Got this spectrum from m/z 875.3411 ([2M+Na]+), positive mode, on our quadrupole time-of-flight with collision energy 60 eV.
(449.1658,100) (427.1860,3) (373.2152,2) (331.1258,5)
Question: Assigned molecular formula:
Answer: C21H25F3N2O4
